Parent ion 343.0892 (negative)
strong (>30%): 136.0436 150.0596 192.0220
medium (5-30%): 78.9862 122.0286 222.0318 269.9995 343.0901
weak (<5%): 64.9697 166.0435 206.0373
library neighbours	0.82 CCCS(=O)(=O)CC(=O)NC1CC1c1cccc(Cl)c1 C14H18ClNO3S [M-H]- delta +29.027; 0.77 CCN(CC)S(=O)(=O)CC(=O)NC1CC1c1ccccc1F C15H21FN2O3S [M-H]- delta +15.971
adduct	[M-H]-
formula	C15H21ClN2O3S
neutral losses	C4H11N (diethylamine) to 269.9995
smiles	c1(Cl)cccc(C2CC2NC(=O)CS(=O)(=O)N(CC)CC)c1
instrument	Bruker timsTOF Pro 2
collision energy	20 eV
ccs	182.3
